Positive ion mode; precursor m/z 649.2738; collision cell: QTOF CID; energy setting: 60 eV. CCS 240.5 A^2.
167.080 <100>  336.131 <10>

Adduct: [2M+Na]+
Neutral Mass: 313.1426
Formula: C17H19N3O3
Smiles: COC1CC(C(N)=O)N(C(=O)c2ccc(-c3ccccc3)[nH]2)C1
